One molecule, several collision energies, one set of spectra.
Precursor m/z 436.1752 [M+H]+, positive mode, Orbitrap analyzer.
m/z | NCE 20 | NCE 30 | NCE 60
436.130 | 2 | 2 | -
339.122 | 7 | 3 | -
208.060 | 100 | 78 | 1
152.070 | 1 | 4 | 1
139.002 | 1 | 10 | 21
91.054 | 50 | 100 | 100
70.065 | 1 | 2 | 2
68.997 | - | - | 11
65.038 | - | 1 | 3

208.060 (C10H10NO4+) dominates at low energy and 91.054 (C7H7+) at high energy.
What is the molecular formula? C25H25NO6
Q: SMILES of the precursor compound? c1ccccc1COc1coc(C(=O)N2CCCC2c2ccc(OC)cc2OC)cc1=O
